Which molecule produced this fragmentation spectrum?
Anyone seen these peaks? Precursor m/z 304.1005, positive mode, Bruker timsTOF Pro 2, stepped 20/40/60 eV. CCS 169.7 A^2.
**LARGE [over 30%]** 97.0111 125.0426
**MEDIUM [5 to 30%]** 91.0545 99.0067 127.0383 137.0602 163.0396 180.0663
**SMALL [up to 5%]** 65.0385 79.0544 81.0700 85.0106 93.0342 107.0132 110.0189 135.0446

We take [M+H]+, so the intact neutral weighs 304.1005 - 1.0073 = 303.0932 Da.
Accurate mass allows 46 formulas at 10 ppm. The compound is C16H17NO3S (+1.0 ppm, 9 rings plus double bonds).
The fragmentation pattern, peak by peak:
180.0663 C9H10NO3+, loss of C7H8S
163.0396 C9H7O3+, loss of C7H11NS
137.0602 C8H9O2+, loss of C8H9NOS
125.0426 C7H9S+, loss of C9H9NO3
97.0111 C5H5S+, loss of C11H13NO3
Final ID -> CCC(NC(=O)c1ccc2c(c1)OCCO2)c1cccs1 | C16H17NO3S
Note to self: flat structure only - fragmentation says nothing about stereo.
